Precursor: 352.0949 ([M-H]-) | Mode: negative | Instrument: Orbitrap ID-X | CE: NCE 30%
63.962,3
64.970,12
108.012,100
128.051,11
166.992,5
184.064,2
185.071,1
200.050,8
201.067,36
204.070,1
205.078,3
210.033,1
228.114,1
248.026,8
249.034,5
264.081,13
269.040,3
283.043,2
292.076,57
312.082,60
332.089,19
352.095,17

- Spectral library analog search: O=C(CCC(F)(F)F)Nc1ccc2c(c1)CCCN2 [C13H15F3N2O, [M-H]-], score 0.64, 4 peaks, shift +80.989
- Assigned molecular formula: C13H18F3N3O3S
- Formula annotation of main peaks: 332.089 C13H16F2N3O3S-, 312.082 C13H15FN3O3S-, 292.076 C13H14N3O3S-, 264.081 C12H14N3O2S-, 108.012 C2H6NO2S-
- What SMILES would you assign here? c1cc(NC(=O)C(CC)CC(F)(F)F)ncc1S(=O)(=O)N(C)C
